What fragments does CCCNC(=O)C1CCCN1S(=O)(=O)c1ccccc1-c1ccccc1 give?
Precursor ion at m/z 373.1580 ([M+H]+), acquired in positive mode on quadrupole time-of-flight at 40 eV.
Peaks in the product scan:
70.066 | 35 "C4H8N+"
152.062 | 7 "C12H8+"
153.071 | 71 "C12H9+"
161.043 | 3
168.058 | 17
171.027 | 3 "C11H7S+"
184.053 | 4
199.022 | 6 "C12H7OS+"
200.029 | 15 "C12H8OS+"
217.032 | 100 "C12H9O2S+"
219.031 | 7
286.089 | 3 "C16H16NO2S+"
